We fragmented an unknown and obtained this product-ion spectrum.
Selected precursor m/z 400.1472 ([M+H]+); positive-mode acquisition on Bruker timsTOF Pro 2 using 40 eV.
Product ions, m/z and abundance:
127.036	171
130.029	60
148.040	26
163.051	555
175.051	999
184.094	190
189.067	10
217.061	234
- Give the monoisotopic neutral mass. 399.1394
- Which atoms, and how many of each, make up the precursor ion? C21H20F2N3O3+
- For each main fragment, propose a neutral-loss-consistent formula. 217.061 C11H9N2O3+; 184.094 C10H12F2N+; 127.036 C7H5F2+
- m/z 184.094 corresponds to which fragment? C10H12F2N+
- Mass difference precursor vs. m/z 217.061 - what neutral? C10H11F2N
- Molecular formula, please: C21H19F2N3O3
- Sum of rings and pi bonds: 13
- Which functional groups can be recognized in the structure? amide; benzene ring; aryl fluoride
- Structure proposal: O=C(CCn1[nH]c(=O)c2ccccc2c1=O)N(Cc1c(F)cccc1F)C1CC1
